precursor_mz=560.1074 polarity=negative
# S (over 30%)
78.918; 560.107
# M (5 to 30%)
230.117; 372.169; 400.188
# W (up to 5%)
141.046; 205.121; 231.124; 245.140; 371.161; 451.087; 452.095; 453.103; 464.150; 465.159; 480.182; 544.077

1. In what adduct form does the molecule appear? [M-H]-
2. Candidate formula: C23H28BrN7O3S
3. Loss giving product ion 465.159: CH4Br
4. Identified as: ALK inhibitor 1
5. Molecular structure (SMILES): CNS(=O)(=O)c1ccccc1Nc1nc(Nc2ccc(N3CCN(C)CC3)cc2OC)ncc1Br
6. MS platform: Orbitrap ID-X, MSn scans merged into one pseudo-MS2
7. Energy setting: merged NCE 20/40/45/60
